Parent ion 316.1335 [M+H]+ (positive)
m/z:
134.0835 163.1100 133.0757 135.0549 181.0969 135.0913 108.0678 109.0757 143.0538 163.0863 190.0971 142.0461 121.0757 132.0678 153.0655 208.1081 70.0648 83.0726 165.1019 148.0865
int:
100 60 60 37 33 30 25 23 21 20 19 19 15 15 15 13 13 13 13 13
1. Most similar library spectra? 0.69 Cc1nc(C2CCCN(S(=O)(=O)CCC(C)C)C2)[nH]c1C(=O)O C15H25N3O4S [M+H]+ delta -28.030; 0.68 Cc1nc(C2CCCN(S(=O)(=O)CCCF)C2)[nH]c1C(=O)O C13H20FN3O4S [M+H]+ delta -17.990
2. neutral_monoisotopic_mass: 315.1253
3. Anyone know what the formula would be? C13H21N3O4S
4. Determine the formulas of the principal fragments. 181.0969 C9H13N2O2+, 163.1100 C9H13N3+, 135.0913 C8H11N2+, 135.0549 C7H7N2O+, 134.0835 C8H10N2+, 133.0757 C8H9N2+, 109.0757 C6H9N2+, 108.0678 C6H8N2+
5. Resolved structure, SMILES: CCCS(=O)(=O)N1CCCC(c2nc(C(=O)O)c(C)[nH]2)C1
6. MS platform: Orbitrap ID-X
7. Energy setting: NCE 60%
